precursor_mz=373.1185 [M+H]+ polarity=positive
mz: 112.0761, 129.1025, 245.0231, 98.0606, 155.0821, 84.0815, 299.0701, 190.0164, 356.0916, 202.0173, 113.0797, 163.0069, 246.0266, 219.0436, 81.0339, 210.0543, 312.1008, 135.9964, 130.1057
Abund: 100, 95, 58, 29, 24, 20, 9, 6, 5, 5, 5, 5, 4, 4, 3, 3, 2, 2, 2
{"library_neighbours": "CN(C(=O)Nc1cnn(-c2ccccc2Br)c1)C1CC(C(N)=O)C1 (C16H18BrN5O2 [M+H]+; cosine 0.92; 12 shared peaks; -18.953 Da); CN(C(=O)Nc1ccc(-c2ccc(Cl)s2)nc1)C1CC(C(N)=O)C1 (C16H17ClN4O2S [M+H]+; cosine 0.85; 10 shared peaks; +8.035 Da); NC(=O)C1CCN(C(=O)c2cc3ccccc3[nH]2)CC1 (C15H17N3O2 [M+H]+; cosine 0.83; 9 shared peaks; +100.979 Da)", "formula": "C17H17ClN6O2", "fragments": "299.0701 C15H12ClN4O+, 245.0231 C11H6ClN4O+, 190.0164 C9H5ClN3+, 155.0821 C7H11N2O2+, 129.1025 C6H13N2O+, 112.0761 C6H10NO+, 98.0606 C5H8NO+, 84.0815 C5H10N+", "smiles": "CN(C(=O)Nc1ccn(-c2ccc(Cl)cc2C#N)n1)C1CC(C(N)=O)C1", "instrument": "Bruker timsTOF Pro 2", "collision_energy": "stepped 20/40/60 eV", "ccs": "189.8"}
